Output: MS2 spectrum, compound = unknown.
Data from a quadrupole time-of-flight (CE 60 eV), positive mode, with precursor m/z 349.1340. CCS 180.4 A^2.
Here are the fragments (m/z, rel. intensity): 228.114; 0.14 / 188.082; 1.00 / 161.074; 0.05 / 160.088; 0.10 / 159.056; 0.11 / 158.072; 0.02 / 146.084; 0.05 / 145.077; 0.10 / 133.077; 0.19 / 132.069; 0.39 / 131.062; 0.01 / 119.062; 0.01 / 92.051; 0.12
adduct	[M+H]+
formula	C16H20N4O3S
smiles	Cc1ccc2ncc(C(=O)N3CCC(S(=O)(=O)NC4CC4)C3)n2c1
name	N-cyclopropyl-1-{6-methylimidazo[1,2-a]pyridine-3-carbonyl}pyrrolidine-3-sulfonamide
